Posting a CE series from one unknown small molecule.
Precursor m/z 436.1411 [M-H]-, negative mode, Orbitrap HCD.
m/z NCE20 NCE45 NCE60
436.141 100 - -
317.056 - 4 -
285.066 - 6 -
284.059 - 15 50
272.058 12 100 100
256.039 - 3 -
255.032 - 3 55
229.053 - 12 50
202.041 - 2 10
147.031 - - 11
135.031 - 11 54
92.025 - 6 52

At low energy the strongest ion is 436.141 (C22H19FN5O4-), but at high energy 272.058 (C15H6N5O-) outgrows it.
1. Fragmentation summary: 284.059 C13H7FN5O2-; 272.058 C15H6N5O-; 255.032 C12H4FN4O2-; 229.053 C11H6FN4O-; 147.031 C6H3N4O-; 135.031 C5H3N4O-
2. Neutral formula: C22H20FN5O4
3. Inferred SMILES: COc1ccc(CCNc2ncc3c(=O)n(-c4cccc(F)c4)c(=O)[nH]c3n2)cc1OC
